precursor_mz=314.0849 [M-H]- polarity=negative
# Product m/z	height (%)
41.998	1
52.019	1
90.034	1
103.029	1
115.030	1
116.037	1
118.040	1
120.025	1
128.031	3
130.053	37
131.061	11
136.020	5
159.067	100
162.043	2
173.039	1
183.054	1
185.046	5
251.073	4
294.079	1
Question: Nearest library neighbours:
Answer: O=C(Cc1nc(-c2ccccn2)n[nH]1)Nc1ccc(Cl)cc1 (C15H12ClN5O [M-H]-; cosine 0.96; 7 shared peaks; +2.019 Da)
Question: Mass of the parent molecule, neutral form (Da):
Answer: 315.0932
Question: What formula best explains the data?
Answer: C15H11F2N5O
Question: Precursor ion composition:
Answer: C15H10F2N5O-
Question: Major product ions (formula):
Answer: 185.046 C9H5N4O-, 159.067 C8H7N4-
Question: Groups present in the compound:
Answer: amide; benzene ring; pyridine; aryl fluoride
Question: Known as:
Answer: N-(2,5-DIFLUOROPHENYL)-2-[3-(PYRIDIN-2-YL)-1H-1,2,4-TRIAZOL-5-YL]ACETAMIDE
Question: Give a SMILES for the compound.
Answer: O=C(Cc1nc(-c2ccccn2)n[nH]1)Nc1cc(F)ccc1F
Question: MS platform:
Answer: Orbitrap ID-X
Question: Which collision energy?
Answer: NCE 60
